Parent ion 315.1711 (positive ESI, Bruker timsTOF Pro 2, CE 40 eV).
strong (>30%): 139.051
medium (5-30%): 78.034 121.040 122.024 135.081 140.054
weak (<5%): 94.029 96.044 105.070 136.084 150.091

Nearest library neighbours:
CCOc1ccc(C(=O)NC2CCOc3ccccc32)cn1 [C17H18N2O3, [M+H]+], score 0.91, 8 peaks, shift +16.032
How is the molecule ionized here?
[M+H]+
Neutral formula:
C18H22N2O3
Which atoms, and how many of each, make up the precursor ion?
C18H23N2O3+
Structure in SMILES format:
COc1ccc(C(C)NC(=O)c2ccc(OC(C)C)nc2)cc1
